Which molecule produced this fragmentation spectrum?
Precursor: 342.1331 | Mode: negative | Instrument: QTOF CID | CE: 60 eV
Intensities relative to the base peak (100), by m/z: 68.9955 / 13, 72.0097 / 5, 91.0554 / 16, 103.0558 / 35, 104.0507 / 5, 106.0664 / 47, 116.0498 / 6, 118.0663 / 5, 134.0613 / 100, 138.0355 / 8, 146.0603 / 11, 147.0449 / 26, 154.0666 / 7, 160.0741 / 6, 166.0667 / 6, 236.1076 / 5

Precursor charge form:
[M-H]-
Neutral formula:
C17H20F3NO3
Inferred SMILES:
O=C(O)C(Cc1ccccc1)NC(=O)C1CCCCC1C(F)(F)F
